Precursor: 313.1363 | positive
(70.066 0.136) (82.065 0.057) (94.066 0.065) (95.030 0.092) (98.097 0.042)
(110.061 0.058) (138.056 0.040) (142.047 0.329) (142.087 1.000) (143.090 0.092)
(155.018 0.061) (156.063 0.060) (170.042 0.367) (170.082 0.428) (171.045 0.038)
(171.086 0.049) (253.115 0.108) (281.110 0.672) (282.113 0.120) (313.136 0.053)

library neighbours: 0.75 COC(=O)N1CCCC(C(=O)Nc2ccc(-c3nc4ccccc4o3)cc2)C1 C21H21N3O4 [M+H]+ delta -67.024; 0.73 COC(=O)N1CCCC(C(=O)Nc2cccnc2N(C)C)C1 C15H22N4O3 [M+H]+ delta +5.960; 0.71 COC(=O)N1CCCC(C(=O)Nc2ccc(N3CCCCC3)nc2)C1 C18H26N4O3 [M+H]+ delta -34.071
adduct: [M+H]+
candidate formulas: C17H22ClFO2 (-0.7 ppm), C15H18F2N2O3 (+1.5 ppm), C8H15F3N8O2 (+6.5 ppm), C23H17F (-7.7 ppm), C21H16N2O (+8.8 ppm); 39 CHNOPSFCl formulas within 10 ppm
formula: C15H18F2N2O3
neutral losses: CH4O (methanol) to 281.110
groups: amide, methoxy, carbamate, benzene ring, piperidine, aryl fluoride
smiles: COC(=O)N1CCCC(C(=O)N(C)c2cc(F)ccc2F)C1
instrument: Bruker timsTOF Pro 2
collision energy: 20/40/60 eV combined
ccs: 165.1
